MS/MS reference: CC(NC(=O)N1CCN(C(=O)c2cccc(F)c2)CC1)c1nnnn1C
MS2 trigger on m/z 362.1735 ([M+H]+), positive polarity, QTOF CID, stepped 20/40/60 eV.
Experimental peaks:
[123.0248, 100];[209.1094, 91];[154.0729, 43];[95.0299, 30];[235.0886, 19];[362.1747, 16];[113.0461, 11];[166.0668, 7];[111.0560, 5];[278.1305, 5];[192.0830, 3];[75.0234, 2].
CCS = 174.7
